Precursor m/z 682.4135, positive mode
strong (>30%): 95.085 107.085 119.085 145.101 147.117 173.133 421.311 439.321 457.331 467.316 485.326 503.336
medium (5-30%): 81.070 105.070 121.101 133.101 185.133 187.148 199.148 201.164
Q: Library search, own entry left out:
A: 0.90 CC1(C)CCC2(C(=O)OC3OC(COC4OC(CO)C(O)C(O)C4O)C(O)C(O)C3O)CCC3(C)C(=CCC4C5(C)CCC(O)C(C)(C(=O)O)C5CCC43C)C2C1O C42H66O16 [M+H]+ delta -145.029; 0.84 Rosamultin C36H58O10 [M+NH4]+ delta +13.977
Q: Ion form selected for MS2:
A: [M+NH4]+
Q: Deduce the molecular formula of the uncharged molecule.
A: C36H56O11
Q: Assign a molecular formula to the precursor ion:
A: C36H60NO11+
Q: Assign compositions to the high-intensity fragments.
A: 503.336 C30H47O6+, 467.316 C30H43O4+, 421.311 C29H41O2+
Q: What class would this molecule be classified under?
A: Terpene glycosides
Q: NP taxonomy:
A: Terpenoids > Triterpenoids > Ursane and Taraxastane triterpenoids
Q: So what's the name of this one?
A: Ilexsaponin A1
Q: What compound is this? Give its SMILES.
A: CC1CCC2(C(=O)OC3OC(CO)C(O)C(O)C3O)CCC3(C)C(=CCC4C5(C)CCC(O)C(C)(C(=O)O)C5CCC43C)C2C1(C)O
Q: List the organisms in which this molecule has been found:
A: Ilex pubescens, Ilex rotunda, Ilex pernyi, Ilex macropoda and 5 more
Q: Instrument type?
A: Orbitrap ID-X
Q: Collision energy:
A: stepped or merged NCE 15/20/60
